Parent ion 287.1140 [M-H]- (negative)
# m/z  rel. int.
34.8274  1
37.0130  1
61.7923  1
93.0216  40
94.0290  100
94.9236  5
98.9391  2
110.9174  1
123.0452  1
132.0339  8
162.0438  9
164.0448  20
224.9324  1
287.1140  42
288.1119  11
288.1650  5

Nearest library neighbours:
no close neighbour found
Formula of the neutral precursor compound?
C14H16N4O3
Notes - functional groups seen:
amide; pyridine; pyrazole
Proposed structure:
Cn1nccc1C1OCCC1NC(=O)c1cncc(O)c1
MS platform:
Bruker timsTOF Pro 2
Energy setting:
40 eV
Collision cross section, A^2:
175.4
